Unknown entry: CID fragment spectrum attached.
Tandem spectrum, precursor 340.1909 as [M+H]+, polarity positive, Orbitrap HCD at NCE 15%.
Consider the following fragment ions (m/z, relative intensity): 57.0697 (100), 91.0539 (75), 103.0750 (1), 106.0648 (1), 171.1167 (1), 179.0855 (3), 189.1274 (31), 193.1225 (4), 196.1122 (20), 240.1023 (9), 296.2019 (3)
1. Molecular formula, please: C21H25NO3
2. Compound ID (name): benzyl 4,4-dimethyl-3-oxo-1-phenylpentylcarbamate
3. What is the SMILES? CC(C)(C)C(=O)CC(NC(=O)OCc1ccccc1)c1ccccc1
